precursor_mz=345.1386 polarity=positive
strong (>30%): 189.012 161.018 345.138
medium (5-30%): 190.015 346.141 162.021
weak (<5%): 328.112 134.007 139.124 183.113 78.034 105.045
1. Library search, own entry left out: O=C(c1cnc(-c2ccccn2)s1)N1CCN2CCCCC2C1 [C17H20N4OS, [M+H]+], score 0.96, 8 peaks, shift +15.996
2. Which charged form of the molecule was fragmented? [M+H]+
3. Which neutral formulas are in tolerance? C17H20N4O2S (+1.8 ppm), C15H22FN2O4P (+3.5 ppm), C9H18F6N4O3 (+8.8 ppm), C13H22F2O8 (+8.9 ppm); 72 CHNOPSFCl formulas within 10 ppm
4. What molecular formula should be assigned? C17H20N4O2S
5. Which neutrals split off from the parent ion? H3N (ammonia) to 328.112
6. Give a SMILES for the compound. NC(=O)CCC1CCCN(C(=O)c2cnc(-c3ccccn3)s2)C1
7. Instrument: Bruker timsTOF Pro 2
8. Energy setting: 20/40/60 eV combined
9. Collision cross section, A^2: 178.4
